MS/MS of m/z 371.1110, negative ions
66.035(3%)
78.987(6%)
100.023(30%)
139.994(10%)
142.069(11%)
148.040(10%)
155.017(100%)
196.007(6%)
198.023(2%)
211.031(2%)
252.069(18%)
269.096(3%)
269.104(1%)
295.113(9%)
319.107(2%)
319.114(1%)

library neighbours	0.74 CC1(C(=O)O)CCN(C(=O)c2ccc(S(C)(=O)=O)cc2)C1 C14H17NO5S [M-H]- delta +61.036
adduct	[M-H]-
candidate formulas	C12H12F4N10 (+0.1 ppm), C16H24N2O4S2 (+1.4 ppm), C12H23F2N4O3PS (-3.7 ppm), C11H20Cl2F2N8 (+7.2 ppm); 124 CHNOPSFCl formulas within 10 ppm
formula	C16H24N2O4S2
precursor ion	C16H23N2O4S2-
smiles	CC(C)(CNC(=O)c1ccc(S(C)(=O)=O)cc1)N1CCS(=O)CC1
instrument	Bruker timsTOF Pro 2
collision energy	40 eV
ccs	193.0
